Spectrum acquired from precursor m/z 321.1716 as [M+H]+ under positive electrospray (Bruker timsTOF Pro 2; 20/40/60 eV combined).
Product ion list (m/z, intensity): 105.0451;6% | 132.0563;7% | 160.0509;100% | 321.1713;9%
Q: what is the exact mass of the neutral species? 320.1637
Loss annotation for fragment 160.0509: C11H15N
Formula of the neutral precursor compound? C19H20N4O
Which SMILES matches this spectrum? Cc1ccn2ncc(C(=O)N(C)CC3CCc4ccccc43)c2n1
